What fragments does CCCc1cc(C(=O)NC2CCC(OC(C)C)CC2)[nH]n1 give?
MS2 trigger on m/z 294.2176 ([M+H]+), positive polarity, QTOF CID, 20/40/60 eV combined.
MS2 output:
<Mz>79.0543 81.0700 98.0967 108.0323 137.0715 154.0983 234.1607 294.2182</Mz>
<rel>4 9 2 5 100 23 36 5</rel>
<annotation>"C6H7+" "C6H9+" "C6H12N+" "C5H4N2O+" "C7H9N2O+" "C7H12N3O+" "C13H20N3O+" "C16H28N3O2+"</annotation>
